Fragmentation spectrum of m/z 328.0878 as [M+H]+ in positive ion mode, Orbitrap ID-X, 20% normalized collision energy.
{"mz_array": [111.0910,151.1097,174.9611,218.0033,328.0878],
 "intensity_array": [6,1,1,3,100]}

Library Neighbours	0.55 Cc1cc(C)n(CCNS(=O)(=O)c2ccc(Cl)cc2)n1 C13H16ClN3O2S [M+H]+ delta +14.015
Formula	C14H18ClN3O2S
Fragments	111.0910 C6H11N2+
Groups	sulfonamide, benzene ring, pyrazole, aryl chloride
Smiles	Cc1nn(CCNS(=O)(=O)c2ccc(Cl)cc2)c(C)c1C
